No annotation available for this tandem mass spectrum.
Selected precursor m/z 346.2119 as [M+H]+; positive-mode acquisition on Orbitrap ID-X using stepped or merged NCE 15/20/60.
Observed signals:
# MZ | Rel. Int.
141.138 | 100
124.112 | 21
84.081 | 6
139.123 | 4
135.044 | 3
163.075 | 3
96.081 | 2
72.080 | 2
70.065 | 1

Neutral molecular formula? C19H27N3O3
Proposed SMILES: CC1CN2CCCC2CN1C(=O)NCc1ccc2c(c1)OCCCO2
Identity: N-[(3,4-dihydro-2H-1,5-benzodioxepin-7-yl)methyl]-3-methyl-octahydropyrrolo[1,2-a]pyrazine-2-carboxamide
